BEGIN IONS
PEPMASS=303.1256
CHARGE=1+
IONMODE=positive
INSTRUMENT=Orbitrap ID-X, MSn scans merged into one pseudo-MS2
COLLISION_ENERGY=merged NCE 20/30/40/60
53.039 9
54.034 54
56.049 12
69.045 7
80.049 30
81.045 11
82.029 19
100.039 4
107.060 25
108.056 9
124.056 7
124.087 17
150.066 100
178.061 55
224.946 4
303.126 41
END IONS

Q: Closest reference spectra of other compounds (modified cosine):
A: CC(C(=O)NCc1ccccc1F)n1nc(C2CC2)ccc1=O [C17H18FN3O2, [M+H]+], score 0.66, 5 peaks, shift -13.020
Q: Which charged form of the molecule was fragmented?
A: [M+H]+
Q: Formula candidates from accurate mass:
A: C7H17ClF2N8O (+0.4 ppm), C15H15FN4O2 (+1.4 ppm), C8H23N4O4PS (+1.9 ppm), C15H23FOS2 (+2.9 ppm); 18 CHNOPSFCl formulas within 5 ppm
Q: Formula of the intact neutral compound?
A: C15H15FN4O2
Q: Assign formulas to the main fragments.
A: 178.061 C8H8N3O2+; 150.066 C7H8N3O+; 54.034 C3H4N+
Q: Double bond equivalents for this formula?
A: 10
Q: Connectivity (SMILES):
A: Cc1ccc(F)c(N2C(=O)NC(C)(Cn3cccn3)C2=O)c1
